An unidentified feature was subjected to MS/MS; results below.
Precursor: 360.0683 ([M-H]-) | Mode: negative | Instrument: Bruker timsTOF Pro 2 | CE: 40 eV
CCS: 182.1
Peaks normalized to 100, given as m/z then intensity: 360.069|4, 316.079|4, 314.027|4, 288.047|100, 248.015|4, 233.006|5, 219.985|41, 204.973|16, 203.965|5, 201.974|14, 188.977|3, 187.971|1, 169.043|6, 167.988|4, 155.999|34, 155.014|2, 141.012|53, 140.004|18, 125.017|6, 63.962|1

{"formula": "C15H20ClNO5S", "name": "1-(5-chloro-2-ethoxy-4-methylbenzenesulfonyl)piperidine-4-carboxylic acid", "smiles": "C(C)Oc1cc(C)c(Cl)cc1S(=O)(=O)N1CCC(C(=O)O)CC1"}
